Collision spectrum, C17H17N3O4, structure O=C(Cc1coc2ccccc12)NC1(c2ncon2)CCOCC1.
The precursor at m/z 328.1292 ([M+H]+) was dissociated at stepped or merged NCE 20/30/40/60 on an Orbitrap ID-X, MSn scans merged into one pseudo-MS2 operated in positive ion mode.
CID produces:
43.0291 12 CH3N2+
51.0229 10 C4H3+
53.0386 33 C4H5+
55.0291 7 C2H3N2+
71.0240 11 C2H3N2O+
77.0385 32 C6H5+
95.0491 28
100.0757 8 C5H10NO+
103.0542 39 C8H7+
105.0446 5 C6H5N2+
123.0553 45 C6H7N2O+
131.0492 100 C9H7O+
141.0659 8 C6H9N2O2+
153.0659 47 C7H9N2O2+
170.0926 30 C7H12N3O2+
176.0708 18 C10H10NO2+
